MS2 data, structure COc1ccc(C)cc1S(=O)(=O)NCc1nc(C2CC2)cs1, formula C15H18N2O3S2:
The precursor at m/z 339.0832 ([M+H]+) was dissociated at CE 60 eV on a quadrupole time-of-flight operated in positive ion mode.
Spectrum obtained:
138.038 (6%) C7H8NS+
111.027 (7%) C6H7S+
110.019 (4%) C6H6S+
105.057 (3%)
97.011 (100%)
94.066 (4%)
91.055 (17%) C7H7+
77.039 (9%) C6H5+
